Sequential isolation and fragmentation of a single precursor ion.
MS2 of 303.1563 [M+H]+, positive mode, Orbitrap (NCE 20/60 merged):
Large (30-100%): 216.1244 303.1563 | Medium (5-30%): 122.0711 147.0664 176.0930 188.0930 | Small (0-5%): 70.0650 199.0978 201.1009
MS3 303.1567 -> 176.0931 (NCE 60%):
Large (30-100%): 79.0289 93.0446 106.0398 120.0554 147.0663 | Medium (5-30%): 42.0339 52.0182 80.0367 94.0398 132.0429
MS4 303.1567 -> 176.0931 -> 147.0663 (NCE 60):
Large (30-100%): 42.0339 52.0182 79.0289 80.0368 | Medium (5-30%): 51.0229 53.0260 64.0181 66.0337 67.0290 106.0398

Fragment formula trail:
C14H19N6O2+ -(C6H9NO2)-> C8H10N5+ -(CH3N)-> C7H7N4+
Q: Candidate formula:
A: C14H18N6O2
Q: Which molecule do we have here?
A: 3-(1-{1,6-dimethyl-1H-pyrazolo[3,4-d]pyrimidin-4-yl}pyrrolidin-3-yl)-1,3-oxazolidin-2-one
Q: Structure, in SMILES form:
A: Cc1nc(N2CCC(N3CCOC3=O)C2)c2cnn(C)c2n1
